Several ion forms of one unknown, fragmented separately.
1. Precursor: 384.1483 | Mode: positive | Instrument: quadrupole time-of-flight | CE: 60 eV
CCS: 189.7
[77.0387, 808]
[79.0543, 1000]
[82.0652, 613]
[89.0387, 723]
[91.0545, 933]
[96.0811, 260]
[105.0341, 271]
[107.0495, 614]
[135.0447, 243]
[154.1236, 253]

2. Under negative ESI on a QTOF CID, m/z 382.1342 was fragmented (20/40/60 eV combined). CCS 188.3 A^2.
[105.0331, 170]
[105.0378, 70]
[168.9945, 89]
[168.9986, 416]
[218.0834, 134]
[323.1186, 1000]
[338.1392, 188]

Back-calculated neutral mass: 383.1410 from 384.1483 as [M+H]+, 383.1415 from 382.1342 as [M-H]-.
Question: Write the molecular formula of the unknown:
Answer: C18H25NO6S
Question: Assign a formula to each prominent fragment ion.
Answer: from the [M-H]- precursor, 338.1392 C17H24NO4S-; 323.1186 C16H21NO4S-; 105.0331 C7H5O-
Question: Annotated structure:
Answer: COc1ccc(CC(=O)O)cc1S(=O)(=O)N1CCC2(CCOCC2)CC1
